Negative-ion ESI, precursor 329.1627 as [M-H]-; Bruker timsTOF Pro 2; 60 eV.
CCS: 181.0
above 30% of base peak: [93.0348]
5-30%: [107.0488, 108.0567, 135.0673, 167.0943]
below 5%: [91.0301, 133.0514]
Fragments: 167.0943 C7H11N4O-, 135.0673 C6H7N4-, 108.0567 C5H6N3-, 107.0488 C7H7O-, 93.0348 C6H5O-
Formula: C17H22N4O3
Groups: amide; methoxy; benzene ring; pyrrolidine
Smiles: COC1CN(C(=O)CCCOc2ccccc2)CC1c1c[nH]nn1
